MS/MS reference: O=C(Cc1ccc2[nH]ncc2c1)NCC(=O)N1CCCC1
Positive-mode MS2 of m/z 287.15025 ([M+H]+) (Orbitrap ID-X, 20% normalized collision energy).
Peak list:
-----
216.07672 / 0.08 <C11H10N3O2+>
188.08174 / 0.06 <C10H10N3O+>
159.05507 / 0.08 <C9H7N2O+>
131.06029 / 0.03 <C8H7N2+>
129.10205 / 0.21 <C6H13N2O+>
72.08063 / 1.00 <C4H10N+>
-----
